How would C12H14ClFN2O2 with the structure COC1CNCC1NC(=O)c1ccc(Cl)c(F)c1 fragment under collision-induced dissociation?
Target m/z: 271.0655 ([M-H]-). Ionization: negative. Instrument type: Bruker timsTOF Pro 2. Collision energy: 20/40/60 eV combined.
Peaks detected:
107.0251,7 [C5H3N2O-] 108.9853,31 [C6H2Cl-] 109.0412,25 [C5H5N2O-] 128.9916,52 [C6H3ClF-] 212.0314,2 239.0397,24 [C11H9ClFN2O-] 271.0663,100 [C12H13ClFN2O2-]
Ion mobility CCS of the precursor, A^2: 160.0
